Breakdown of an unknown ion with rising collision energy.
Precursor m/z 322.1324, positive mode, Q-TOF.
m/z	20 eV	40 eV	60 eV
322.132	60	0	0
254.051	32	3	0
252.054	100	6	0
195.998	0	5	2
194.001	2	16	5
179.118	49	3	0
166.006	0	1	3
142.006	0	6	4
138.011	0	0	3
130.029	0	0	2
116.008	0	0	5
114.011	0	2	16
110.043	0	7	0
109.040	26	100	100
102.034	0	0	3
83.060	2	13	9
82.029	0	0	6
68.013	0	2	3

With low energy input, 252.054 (C11H11ClN3O2+) is the prominent product ion; with high energy input, 109.040 (C5H5N2O+) is.
Ionized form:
[M+H]+
Determine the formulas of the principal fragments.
252.054 C11H11ClN3O2+, 179.118 C10H15N2O+, 114.011 C5H5ClN+, 109.040 C5H5N2O+, 83.060 C4H7N2+
What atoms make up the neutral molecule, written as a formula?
C16H20ClN3O2
Predicted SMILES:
CCC(CC)n1ncc(C(=O)Nc2c(O)cccc2Cl)c1C
